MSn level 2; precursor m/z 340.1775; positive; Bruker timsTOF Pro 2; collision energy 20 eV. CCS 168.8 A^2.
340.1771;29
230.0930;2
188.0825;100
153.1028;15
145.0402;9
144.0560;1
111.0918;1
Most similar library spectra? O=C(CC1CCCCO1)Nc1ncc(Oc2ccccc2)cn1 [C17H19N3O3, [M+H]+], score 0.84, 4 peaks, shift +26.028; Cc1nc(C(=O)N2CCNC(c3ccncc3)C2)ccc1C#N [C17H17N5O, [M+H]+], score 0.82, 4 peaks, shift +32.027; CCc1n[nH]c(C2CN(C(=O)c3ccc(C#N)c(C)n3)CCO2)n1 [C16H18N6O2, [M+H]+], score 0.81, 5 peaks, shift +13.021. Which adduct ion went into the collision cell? [M+H]+. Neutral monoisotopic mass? 339.1695. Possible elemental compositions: C18H21N5O2 (+2.1 ppm), C14H26FNO7 (+2.6 ppm), C18H29NOS2 (+3.4 ppm), C11H26N5O5P (+9.0 ppm); 33 CHNOPSFCl formulas within 10 ppm. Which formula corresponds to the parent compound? C18H21N5O2. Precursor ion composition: C18H22N5O2+. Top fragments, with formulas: 188.0825 C10H10N3O+, 153.1028 C8H13N2O+, 145.0402 C8H5N2O+. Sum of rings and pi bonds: 11. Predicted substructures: amide, benzene ring, morpholine, pyrazole. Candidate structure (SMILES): Cc1nn(C)c(C)c1C1COCCN1C(=O)c1cccc2cn[nH]c12.
